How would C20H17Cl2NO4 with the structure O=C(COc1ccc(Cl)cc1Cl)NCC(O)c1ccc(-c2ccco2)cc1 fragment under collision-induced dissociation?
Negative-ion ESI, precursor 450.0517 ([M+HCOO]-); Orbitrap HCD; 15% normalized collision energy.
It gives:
abundant: [75.0081]
less abundant: [160.9556, 404.0450 [C20H16Cl2NO4-]]
low abundance: [159.9716, 44.9976]
